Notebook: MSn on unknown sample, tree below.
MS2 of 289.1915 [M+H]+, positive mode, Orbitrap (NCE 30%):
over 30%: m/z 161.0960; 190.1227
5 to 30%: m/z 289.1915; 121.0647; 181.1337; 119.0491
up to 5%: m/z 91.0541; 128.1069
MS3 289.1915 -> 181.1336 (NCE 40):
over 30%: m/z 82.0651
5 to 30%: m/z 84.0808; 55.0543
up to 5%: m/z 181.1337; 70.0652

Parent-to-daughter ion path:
C17H25N2O2+ -(C7H8O)-> C10H17N2O+
Neutral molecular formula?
C17H24N2O2
SMILES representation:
COc1ccccc1C1CCCN1CC(=O)NCC1CC1
